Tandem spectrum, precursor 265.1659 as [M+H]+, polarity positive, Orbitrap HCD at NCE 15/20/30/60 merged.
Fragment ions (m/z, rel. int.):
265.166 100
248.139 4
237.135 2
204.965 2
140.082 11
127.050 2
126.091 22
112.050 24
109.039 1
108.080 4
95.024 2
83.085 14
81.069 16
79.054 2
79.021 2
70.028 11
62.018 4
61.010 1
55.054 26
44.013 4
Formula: C13H20N4O2
Groups: amide, aniline nitrogen, pyrimidine
Smiles: CCOc1ccnc(NC2CCC(C(N)=O)CC2)n1
Name: 4-[(4-ethoxypyrimidin-2-yl)amino]cyclohexane-1-carboxamide
